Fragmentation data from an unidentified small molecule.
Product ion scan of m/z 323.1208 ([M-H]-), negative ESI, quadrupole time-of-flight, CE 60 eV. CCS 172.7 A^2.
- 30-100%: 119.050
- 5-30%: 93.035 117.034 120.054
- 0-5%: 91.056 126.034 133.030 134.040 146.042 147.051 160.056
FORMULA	C19H17FN2O2
SMILES	O=C(NCCc1c[nH]c2cc(F)ccc12)C1COc2ccccc21
